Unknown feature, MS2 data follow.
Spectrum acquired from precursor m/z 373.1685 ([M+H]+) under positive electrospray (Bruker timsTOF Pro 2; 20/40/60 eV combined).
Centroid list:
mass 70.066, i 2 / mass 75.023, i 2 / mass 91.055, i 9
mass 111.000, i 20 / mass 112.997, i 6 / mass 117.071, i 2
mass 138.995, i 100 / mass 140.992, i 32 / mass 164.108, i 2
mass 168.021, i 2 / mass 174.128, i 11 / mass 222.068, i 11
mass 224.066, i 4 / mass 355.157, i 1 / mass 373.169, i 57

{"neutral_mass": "372.1605", "precursor_ion": "C21H26ClN2O2+", "fragments": "222.068 C12H13ClNO+, 138.995 C7H4ClO+, 111.000 C6H4Cl+", "diagnostic_ions": "91.055 = benzyl/tropylium", "formula": "C21H25ClN2O2", "rdbe": "10", "groups": "amide; alcohol; secondary amine; benzene ring; piperidine; aryl chloride", "smiles": "O=C(c1ccccc1Cl)N1CCC(NCC(O)Cc2ccccc2)CC1", "name": "(2S)-1-{[1-(2-chlorobenzoyl)piperidin-4-yl]amino}-3-phenylpropan-2-ol"}
